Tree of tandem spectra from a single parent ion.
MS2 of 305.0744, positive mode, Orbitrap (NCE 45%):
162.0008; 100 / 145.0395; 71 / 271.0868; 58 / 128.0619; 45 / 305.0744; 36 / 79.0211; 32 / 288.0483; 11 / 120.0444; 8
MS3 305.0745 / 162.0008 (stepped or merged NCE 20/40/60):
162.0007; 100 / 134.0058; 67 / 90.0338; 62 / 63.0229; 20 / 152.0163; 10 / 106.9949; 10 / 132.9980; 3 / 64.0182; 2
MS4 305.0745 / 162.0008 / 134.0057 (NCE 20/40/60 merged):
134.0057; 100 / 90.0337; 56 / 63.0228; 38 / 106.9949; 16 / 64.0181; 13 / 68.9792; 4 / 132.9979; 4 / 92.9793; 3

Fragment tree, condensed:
C18H13N2OS+, minus C10H9N gives C8H4NOS+, minus CO gives C7H4NS+
{"adduct": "[M+H]+", "formula": "C18H12N2OS", "smiles": "c1cccc2nc(S)n(-c3cccc4ccccc34)c(=O)c12"}
